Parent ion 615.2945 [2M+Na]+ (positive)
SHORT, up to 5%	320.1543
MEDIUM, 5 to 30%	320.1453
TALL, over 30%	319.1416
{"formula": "C18H20N2O2", "instrument": "Bruker timsTOF Pro 2", "collision_energy": "20/40/60 eV combined", "ccs": "251.3"}
